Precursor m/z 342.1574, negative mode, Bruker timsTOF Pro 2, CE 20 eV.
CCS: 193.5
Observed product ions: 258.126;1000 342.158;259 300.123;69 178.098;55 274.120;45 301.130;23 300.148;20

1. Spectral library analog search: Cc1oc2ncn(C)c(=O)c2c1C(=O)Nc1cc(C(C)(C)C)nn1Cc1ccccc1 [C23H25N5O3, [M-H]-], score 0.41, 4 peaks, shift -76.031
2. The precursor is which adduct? [M-H]-
3. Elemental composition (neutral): C17H21N5O3
4. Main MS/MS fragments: 178.098 C9H12N3O-
5. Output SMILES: Cc1oc2ncn(C)c(=O)c2c1C(=O)Nc1cc(CC(C)(C)C)n[nH]1
6. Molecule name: N-[3-(2,2-dimethylpropyl)-1H-pyrazol-5-yl]-3,6-dimethyl-4-oxo-3H,4H-furo[2,3-d]pyrimidine-5-carboxamide
